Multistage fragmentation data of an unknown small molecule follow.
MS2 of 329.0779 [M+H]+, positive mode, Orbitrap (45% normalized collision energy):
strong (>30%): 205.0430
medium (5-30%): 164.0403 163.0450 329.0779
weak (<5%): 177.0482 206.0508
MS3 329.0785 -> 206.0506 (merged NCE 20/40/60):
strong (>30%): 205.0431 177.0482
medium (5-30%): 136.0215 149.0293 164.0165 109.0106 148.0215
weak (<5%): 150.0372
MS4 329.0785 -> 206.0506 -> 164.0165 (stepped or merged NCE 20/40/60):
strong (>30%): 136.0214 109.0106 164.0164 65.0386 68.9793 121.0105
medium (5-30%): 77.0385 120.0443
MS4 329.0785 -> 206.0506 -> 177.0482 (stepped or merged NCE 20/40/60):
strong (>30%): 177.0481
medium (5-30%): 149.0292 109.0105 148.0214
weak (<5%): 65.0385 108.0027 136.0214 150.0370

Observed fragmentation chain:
C17H17N2OS2+ -(C7H7S)-> C10H10N2OS+ -(C2H4N)-> C8H6NOS+
C17H17N2OS2+ -(C7H7S)-> C10H10N2OS+ -(CHO)-> C9H9N2S+
formula	C17H16N2OS2
smiles	n1c(C)sc2cc(NC(=O)CSc3ccc(C)cc3)ccc12
